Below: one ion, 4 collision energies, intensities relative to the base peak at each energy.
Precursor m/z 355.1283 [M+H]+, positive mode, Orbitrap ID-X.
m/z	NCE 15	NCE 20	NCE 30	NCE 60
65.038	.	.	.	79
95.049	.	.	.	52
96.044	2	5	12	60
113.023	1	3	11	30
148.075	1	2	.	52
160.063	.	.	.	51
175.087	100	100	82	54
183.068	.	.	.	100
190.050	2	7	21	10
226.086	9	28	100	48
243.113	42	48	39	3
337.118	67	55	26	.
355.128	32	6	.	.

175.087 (C10H11N2O+) dominates at low energy and 183.068 (C12H9NO+) at high energy.
{"fragments": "337.118 C19H17N2O4+; 243.113 C14H15N2O2+; 226.086 C14H12NO2+; 190.050 C10H8NO3+; 183.068 C12H9NO+; 175.087 C10H11N2O+; 160.063 C9H8N2O+; 148.075 C9H10NO+", "formula": "C19H18N2O5", "smiles": "COc1ccc(C2=NN(C(=O)C3CC3C(=O)O)C(c3ccco3)C2)cc1"}
